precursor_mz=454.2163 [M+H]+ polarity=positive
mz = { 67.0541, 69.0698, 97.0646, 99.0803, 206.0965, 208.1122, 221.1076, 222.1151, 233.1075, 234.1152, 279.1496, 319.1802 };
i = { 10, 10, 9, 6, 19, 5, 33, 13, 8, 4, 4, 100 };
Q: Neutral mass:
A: 453.2086
Q: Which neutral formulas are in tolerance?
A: C25H31N3O3S (+0.9 ppm), C19H37Cl2N5OS (-1.2 ppm), C21H30F2N5O2P (-3.3 ppm), C18H34ClFN5O3P (+4.1 ppm), C21H31N3O8 (-4.6 ppm); 79 CHNOPSFCl formulas within 5 ppm
Q: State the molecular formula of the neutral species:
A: C25H31N3O3S
Q: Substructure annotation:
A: sulfone; tertiary amine; aniline nitrogen; benzene ring; indole
Q: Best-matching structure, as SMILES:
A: N1(Cc2cc(NCC3CCOCC3)c3[nH]c(-c4ccccc4)cc3c2)CCS(=O)(=O)CC1
Q: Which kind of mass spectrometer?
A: Orbitrap ID-X
Q: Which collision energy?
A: NCE 20/30/60 merged
